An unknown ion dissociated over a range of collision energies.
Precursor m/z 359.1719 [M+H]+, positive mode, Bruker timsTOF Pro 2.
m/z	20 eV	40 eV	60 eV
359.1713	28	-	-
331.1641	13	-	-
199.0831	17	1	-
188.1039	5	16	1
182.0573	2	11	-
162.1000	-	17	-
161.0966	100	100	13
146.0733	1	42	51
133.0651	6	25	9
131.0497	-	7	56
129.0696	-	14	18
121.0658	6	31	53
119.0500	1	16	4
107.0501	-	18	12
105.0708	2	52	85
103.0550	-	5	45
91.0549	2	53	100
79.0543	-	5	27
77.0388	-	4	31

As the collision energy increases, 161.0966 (C11H13O+) gives way to 91.0549 (C7H7+) as the dominant ion.
Q: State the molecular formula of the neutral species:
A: C18H22N4O4
Q: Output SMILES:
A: COc1ccccc1C1(CNC(=O)c2cn(C3COCC3O)nn2)CC1
Q: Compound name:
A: 1-[(3R,4S)-4-hydroxyoxolan-3-yl]-N-{[1-(2-methoxyphenyl)cyclopropyl]methyl}-1H-1,2,3-triazole-4-carboxamide
